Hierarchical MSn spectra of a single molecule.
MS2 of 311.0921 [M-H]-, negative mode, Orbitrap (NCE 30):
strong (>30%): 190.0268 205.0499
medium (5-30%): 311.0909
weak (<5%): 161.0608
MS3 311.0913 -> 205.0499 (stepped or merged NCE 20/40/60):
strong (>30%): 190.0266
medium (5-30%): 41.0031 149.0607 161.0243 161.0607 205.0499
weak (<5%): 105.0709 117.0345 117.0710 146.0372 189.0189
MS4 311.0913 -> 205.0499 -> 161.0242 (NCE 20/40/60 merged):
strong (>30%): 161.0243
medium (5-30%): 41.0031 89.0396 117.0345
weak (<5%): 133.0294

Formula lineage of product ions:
C18H15O5- -(C7H6O)-> C11H9O4- -(C2H4O)-> C9H5O3-
What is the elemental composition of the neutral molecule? C18H16O5
In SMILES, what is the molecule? COc1ccc(C2=CC(=O)OC2Cc2ccc(O)cc2)c(O)c1
Record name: Puerol B
